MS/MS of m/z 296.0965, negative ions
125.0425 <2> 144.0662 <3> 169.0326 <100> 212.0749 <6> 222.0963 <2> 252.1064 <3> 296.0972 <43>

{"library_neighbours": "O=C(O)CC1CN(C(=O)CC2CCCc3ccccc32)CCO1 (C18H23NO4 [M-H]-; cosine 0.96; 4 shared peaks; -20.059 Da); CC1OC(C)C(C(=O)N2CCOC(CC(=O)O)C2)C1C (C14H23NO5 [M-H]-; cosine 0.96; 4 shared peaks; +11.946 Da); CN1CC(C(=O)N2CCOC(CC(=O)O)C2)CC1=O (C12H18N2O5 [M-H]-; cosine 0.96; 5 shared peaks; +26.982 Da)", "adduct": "[M-H]-", "formula": "C14H19NO4S", "precursor_ion": "C14H18NO4S-", "fragments": "212.0749 C10H14NO2S-", "smiles": "CC(Cc1cccs1)C(=O)N1CCOC(CC(=O)O)C1", "instrument": "Bruker timsTOF Pro 2", "collision_energy": "20 eV", "ccs": "170.3"}
